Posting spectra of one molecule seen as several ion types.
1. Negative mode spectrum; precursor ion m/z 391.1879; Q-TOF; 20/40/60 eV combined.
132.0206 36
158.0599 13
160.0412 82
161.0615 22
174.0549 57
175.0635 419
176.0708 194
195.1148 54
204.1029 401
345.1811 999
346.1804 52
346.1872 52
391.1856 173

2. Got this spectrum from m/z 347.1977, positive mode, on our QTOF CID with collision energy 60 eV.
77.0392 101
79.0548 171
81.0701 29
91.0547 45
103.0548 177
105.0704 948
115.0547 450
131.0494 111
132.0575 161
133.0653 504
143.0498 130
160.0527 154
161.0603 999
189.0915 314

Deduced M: 346.1897 from 391.1879 as [M+HCOO]-; 346.1904 from 347.1977 as [M+H]+.
Molecular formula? C19H26N2O4
For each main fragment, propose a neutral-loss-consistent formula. from the [M+HCOO]- precursor, 345.1811 C19H25N2O4-, 204.1029 C12H14NO2-, 174.0549 C10H8NO2-, 132.0206 C8H4O2-
Which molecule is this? 3-[1-(7-ethoxy-1-benzofuran-2-yl)ethyl]-1-(2-methyloxan-4-yl)urea
Elucidated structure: CCOc1cccc2cc(C(C)NC(=O)NC3CCOC(C)C3)oc12
